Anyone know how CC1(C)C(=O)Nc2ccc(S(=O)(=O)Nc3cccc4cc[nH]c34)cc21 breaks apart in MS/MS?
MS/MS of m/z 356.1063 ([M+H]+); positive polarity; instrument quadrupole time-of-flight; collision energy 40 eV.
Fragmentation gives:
(132.069) 100 = C8H8N2+; (160.076) 40 = C10H10NO+; (131.061) 35 = C8H7N2+; (259.091) 27; (176.071) 15; (104.050) 13; (148.076) 6 = C9H10NO+.
